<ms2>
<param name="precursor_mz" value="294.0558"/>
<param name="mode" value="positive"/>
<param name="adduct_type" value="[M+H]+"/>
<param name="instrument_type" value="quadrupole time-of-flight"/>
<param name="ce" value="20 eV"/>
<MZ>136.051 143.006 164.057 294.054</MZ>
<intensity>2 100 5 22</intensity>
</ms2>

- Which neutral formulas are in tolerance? C8H10F2N5O3P (-1.4 ppm), C12H9ClFN5O (+1.9 ppm), C11H9FN5O2P (+2.5 ppm); 60 CHNOPSFCl formulas within 10 ppm
- Which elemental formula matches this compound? C12H9ClFN5O
- Degrees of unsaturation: 10
- Which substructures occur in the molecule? benzene ring, pyrazole, aryl fluoride, aryl chloride
- Which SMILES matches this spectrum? Cn1ncc2c(=O)n(Cc3c(F)cccc3Cl)nnc21
